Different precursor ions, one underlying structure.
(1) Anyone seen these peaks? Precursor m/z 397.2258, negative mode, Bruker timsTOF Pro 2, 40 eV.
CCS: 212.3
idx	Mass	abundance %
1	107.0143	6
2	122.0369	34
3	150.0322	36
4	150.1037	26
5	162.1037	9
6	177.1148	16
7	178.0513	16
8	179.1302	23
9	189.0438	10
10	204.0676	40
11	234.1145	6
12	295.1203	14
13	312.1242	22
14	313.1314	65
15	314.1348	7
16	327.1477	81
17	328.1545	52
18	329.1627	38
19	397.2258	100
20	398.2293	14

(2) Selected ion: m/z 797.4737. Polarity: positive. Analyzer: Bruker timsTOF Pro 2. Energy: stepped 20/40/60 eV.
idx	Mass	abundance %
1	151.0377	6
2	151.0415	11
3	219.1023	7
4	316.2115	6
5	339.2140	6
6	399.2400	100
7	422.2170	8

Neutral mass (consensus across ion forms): 398.2331 from 397.2258 as [M-H]-, 398.2332 from 797.4737 as [2M+H]+
1. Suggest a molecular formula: C22H30N4O3
2. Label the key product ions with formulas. from the [2M+H]+ precursor, 399.2400 C22H31N4O3+, 219.1023 C13H15O3+, 151.0377 C8H7O3+
3. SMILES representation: CCc1nc(C2CCN(C(=O)c3ccc(OC4CCCC4)c(OC)c3)CC2)n[nH]1
4. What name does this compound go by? 1-[4-(cyclopentyloxy)-3-methoxybenzoyl]-4-(5-ethyl-1H-1,2,4-triazol-3-yl)piperidine
